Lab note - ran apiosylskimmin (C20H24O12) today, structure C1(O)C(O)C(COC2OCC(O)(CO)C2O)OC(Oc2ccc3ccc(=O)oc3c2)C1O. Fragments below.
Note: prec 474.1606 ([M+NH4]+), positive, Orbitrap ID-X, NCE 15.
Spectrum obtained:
**large** 325.0917 [C15H17O8+]
**medium** 163.0391 [C9H7O3+]
**small** 153.0181 [C7H5O4+],403.0171
